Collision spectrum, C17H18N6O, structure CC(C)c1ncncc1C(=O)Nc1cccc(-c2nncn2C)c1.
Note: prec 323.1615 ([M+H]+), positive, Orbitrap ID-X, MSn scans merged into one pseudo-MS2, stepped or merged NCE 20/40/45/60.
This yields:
63.023	15
65.039	6
90.034	53	C6H4N+
107.060	25	C6H7N2+
108.068	11	C6H8N2+
123.092	22	C7H11N2+
131.060	8	C8H7N2+
136.039	8
149.071	20	C8H9N2O+
159.043	7
159.055	18
160.051	45
175.098	19	C9H11N4+
185.082	7	C10H9N4+
201.077	100	C10H9N4O+
323.162	11	C17H19N6O+
